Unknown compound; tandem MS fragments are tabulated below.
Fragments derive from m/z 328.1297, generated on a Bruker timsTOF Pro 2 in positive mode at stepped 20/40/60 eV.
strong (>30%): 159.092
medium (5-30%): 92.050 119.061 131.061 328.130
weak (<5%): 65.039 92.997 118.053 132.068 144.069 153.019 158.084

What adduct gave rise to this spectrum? [M+H]+
What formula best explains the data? C17H17N3O4
Which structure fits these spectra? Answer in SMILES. c1oc(C(=O)NC(CC)c2nc3ccccc3[nH]2)cc1C(=O)OC
Assigned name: methyl 5-{[1-(1H-1,3-benzodiazol-2-yl)propyl]carbamoyl}furan-3-carboxylate
